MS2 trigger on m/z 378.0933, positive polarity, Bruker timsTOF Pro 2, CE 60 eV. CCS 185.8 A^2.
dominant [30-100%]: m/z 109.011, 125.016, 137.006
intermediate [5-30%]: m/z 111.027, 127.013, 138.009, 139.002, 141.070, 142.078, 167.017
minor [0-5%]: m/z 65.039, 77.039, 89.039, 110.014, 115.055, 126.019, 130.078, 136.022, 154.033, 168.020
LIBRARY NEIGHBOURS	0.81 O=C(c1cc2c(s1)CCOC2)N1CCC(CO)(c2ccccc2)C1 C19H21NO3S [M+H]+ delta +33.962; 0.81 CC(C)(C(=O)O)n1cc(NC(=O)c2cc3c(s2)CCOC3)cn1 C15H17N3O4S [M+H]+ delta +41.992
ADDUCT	[M+H]+
FORMULA	C19H20ClNO3S
FRAGMENTS	167.017 C8H7O2S+, 137.006 C7H5OS+, 125.016 C7H6Cl+, 111.027 C6H7S+, 109.011 C6H5S+
GROUPS	amide; benzene ring; thiophene; aryl chloride
SMILES	O=C(NC1(Cc2ccc(Cl)cc2)CCOC1)c1cc2c(s1)CCOC2
